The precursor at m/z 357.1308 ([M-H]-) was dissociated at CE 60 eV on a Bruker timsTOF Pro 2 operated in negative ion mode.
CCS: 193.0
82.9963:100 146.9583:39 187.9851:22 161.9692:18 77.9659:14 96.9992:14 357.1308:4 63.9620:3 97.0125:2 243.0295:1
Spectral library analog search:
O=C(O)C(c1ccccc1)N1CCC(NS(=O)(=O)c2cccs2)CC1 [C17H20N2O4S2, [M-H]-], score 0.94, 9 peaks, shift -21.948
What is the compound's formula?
C16H26N2O3S2
Which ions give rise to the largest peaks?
187.9851 C6H6NO2S2-, 146.9583 C4H3O2S2-, 82.9963 C4H3S-
Resolved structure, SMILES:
c1ccc(S(=O)(=O)NC2CCN(CC3CCOC(C)C3)CC2)s1
